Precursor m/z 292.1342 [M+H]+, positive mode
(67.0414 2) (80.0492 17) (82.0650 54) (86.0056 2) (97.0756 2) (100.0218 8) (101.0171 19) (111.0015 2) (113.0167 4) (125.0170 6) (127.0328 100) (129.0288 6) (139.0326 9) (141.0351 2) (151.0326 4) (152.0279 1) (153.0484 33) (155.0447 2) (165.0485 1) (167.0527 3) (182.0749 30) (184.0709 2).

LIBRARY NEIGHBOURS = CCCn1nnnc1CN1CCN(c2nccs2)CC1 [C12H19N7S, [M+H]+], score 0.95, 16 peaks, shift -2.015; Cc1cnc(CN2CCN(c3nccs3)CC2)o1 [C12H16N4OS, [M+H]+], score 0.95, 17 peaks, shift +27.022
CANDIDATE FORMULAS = C12H17N7S (+1.1 ppm), C8H20ClF2N5O2 (-1.5 ppm), C11H21N3O4S (+5.7 ppm), C12H14FN7O (+8.7 ppm); 23 CHNOPSFCl formulas within 10 ppm
FORMULA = C12H17N7S
FRAGMENTS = 182.0749 C8H12N3S+, 153.0484 C7H9N2S+, 127.0328 C5H7N2S+, 101.0171 C3H5N2S+, 82.0650 C5H8N+
SMILES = n1nnc(CN2CCN(c3nccs3)CC2)n1C1CC1
INSTRUMENT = Bruker timsTOF Pro 2
COLLISION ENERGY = 40 eV
CCS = 163.4
